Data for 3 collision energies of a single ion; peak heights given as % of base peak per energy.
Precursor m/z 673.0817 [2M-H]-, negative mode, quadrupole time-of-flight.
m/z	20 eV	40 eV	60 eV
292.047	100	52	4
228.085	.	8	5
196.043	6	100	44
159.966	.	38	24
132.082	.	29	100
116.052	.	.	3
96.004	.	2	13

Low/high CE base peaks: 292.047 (C14H14NO2S2-) / 132.082 (C9H10N-).
Q: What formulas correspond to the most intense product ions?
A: 292.047 C14H14NO2S2-; 196.043 C9H10NO2S-; 159.966 C5H4O2S2-; 132.082 C9H10N-; 96.004 C5H4S-
Q: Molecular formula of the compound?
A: C15H15NO4S2
Q: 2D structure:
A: CC1Cc2ccccc2N1S(=O)(=O)c1ccc(CC(=O)O)s1
